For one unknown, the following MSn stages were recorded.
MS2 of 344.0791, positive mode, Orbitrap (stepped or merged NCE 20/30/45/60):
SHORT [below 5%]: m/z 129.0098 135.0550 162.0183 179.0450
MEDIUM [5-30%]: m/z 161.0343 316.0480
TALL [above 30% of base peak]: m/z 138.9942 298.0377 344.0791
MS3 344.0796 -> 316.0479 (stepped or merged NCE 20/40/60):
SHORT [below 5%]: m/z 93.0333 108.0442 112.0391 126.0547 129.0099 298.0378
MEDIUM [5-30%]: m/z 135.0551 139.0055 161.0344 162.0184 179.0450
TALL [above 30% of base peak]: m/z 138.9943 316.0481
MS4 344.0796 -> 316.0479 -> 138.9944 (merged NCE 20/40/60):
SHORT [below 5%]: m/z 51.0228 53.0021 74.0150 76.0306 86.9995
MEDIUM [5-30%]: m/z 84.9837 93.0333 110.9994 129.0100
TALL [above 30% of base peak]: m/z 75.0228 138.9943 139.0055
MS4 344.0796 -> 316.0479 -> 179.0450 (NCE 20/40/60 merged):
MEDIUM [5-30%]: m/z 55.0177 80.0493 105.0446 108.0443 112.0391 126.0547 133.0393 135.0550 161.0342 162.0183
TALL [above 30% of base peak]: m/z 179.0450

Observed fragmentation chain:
C17H15ClN3O3+ -(C2H4)-> C15H11ClN3O3+ -(C8H7N3O2)-> C7H4ClO+
1. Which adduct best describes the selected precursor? [M+H]+
2. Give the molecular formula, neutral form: C17H14ClN3O3
3. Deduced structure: CCOC(=O)c1cnn2ccc(NC(=O)c3ccccc3Cl)cc12
